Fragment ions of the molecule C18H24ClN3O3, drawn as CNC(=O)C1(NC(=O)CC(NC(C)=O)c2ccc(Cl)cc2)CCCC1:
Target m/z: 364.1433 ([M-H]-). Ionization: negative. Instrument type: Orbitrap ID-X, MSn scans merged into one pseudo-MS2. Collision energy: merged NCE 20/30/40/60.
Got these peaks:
**Large (> 30 %)** 305.106; 167.083
**Medium (5–30 %)** 364.143; 274.120; 246.069; 141.104; 58.030; 41.998
